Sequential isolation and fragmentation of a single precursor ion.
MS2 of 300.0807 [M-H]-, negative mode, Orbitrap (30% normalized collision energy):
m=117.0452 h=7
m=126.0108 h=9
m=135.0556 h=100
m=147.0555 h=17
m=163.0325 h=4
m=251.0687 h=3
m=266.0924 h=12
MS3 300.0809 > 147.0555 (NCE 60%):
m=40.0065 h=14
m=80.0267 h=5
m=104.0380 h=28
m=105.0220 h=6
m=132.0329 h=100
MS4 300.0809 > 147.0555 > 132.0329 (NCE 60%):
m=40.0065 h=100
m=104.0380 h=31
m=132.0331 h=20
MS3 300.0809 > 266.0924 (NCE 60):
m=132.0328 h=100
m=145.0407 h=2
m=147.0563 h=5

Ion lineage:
C15H14N3O2S- -(H2S)-> C15H12N3O2-
What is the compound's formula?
C15H15N3O2S
Which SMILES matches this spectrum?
COc1ccccc1NC(=S)NNC(=O)c1ccccc1
